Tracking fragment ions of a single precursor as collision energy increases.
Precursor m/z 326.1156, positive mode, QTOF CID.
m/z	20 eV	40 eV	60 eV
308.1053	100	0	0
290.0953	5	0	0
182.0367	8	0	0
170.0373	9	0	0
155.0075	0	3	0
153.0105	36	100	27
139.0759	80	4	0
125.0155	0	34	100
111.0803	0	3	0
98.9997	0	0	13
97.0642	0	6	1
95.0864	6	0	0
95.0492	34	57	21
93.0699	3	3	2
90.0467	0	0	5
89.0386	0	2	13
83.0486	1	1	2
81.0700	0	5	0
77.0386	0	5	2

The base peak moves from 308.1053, C16H19ClNO3+, at the lowest energy to 125.0155, C7H6Cl+, at the highest.
ADDUCT	[M+H]+
FORMULA	C16H20ClNO4
SMILES	O1CCC(C(CNC(=O)c2cc(C)cc(Cl)c2)C(=O)O)CC1
